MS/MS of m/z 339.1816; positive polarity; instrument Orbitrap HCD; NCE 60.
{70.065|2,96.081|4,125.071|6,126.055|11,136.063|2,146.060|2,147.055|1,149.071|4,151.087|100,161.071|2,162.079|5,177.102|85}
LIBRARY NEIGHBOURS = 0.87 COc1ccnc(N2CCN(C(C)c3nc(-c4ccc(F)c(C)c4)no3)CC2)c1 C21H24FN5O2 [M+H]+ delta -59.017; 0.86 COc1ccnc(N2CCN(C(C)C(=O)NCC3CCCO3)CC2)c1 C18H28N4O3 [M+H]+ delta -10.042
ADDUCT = [M+H]+
NEUTRAL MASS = 338.1743
FORMULA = C19H22N4O2
PRECURSOR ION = C19H23N4O2+
FRAGMENTS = 177.102 C10H13N2O+, 162.079 C9H10N2O+, 151.087 C8H11N2O+, 149.071 C8H9N2O+, 125.071 C6H9N2O+, 96.081 C6H10N+
SMILES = COc1ccnc(N2CCN(C(C)c3nc4ccccc4o3)CC2)c1
